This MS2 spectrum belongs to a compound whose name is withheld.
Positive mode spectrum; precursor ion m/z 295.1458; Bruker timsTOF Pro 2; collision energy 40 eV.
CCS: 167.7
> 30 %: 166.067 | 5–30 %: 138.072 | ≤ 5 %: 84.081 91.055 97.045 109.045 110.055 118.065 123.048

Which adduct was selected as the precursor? [M+H]+. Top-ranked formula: C15H19FN2O3. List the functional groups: carboxylic acid; amide; aniline nitrogen; benzene ring; pyrrolidine; aryl fluoride. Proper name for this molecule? rac-(3R,4R)-1-[4-(dimethylamino)-2-fluorobenzoyl]-4-methylpyrrolidine-3-carboxylic acid. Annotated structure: CC1CN(C(=O)c2ccc(N(C)C)cc2F)CC1C(=O)O.
